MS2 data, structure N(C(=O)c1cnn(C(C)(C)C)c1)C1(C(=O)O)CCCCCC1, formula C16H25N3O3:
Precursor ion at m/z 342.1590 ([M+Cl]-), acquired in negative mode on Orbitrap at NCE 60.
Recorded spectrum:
S (> 30 %): [67.030]
M (5–30 %): [41.998 96.082 123.093 139.077 206.131]
W (≤ 5 %): [107.062 166.099 179.120 262.194 306.184]
